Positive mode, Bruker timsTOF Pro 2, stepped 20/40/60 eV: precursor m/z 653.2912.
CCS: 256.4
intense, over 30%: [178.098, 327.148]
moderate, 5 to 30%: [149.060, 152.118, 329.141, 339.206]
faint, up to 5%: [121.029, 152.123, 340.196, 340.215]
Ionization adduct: [2M+H]+. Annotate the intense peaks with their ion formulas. 327.148 C14H23N4O3S+; 178.098 C9H12N3O+; 152.118 C8H14N3+. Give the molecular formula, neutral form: C14H22N4O3S. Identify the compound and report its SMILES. CC1(NC(=O)Nc2ccc(C(C)(C)C)nn2)CCS(=O)(=O)C1.
